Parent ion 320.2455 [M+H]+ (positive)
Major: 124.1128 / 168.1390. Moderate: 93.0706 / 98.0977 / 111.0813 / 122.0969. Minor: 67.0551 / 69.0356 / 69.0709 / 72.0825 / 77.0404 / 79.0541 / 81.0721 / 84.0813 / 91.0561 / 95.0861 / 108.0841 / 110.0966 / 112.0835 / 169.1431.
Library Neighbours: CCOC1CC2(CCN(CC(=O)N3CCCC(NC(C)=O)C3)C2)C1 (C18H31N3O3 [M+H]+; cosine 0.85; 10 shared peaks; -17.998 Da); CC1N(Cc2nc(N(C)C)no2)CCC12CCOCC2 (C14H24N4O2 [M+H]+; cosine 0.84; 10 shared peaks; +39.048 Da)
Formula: C17H29N5O
Precursor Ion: C17H30N5O+
Diagnostic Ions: 84.0813 = tetrahydropyridinium (piperidine type)
Rdbe: 6
Smiles: CC(c1nnnn1C1CCCCC1)N1CCC2OCCCC2C1
Instrument: Bruker timsTOF Pro 2
Collision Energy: 60 eV
